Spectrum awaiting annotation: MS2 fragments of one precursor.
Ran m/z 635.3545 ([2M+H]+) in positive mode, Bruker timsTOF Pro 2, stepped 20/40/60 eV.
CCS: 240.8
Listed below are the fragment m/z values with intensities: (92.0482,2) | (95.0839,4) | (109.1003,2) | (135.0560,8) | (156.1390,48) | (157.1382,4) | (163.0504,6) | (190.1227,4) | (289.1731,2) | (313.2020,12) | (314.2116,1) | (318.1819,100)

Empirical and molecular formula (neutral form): C17H23N3O3
SMILES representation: O=C(NCC(=O)N1CCCC1C1CCOCC1)c1cccnc1
What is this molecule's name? N-{2-[2-(oxan-4-yl)pyrrolidin-1-yl]-2-oxoethyl}pyridine-3-carboxamide
